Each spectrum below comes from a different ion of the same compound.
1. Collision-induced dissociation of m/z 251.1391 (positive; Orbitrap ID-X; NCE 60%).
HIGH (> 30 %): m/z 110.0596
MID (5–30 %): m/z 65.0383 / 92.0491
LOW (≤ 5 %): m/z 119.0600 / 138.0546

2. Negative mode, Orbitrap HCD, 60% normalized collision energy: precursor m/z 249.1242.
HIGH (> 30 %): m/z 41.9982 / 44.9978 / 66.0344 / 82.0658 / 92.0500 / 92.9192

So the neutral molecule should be 250.1318 from 251.1391 as [M+H]+; 250.1315 from 249.1242 as [M-H]-.
Formula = C13H18N2O3
Fragments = from the [M+H]+ precursor, 110.0596 C6H8NO+; 92.0491 C6H6N+; 65.0383 C5H5+
Smiles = Cc1cccnc1C(=O)NC(CC(C)C)C(=O)O
